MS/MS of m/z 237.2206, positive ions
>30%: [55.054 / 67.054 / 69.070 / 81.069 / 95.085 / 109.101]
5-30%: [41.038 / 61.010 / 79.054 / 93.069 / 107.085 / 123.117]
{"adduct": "[M+H-H2O]+", "formula": "C16H30O2", "rdbe": "2", "name": "Ambroxdiol", "smiles": "CC1(C)CCCC2(C)C1CCC(C)(O)C2CCO", "instrument": "Orbitrap ID-X", "collision_energy": "NCE 60%"}
